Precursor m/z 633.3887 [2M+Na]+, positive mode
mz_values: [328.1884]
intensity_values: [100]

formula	C18H27NO3
instrument	Bruker timsTOF Pro 2
collision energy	60 eV
ccs	252.5
